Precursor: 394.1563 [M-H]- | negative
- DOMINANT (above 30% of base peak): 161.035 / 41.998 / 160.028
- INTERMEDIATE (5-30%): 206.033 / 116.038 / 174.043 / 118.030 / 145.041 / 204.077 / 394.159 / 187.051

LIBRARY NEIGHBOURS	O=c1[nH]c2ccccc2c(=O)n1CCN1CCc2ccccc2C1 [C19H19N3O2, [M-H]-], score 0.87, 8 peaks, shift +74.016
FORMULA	C22H22FN3O3
DIAGNOSTIC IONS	41.998 = cyanate
SMILES	O=C(c1ccc(F)cc1)C1CCN(CCn2c(=O)[nH]c3ccccc3c2=O)CC1
NAME	Ketanserin
INSTRUMENT	Orbitrap ID-X
COLLISION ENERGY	NCE 60%
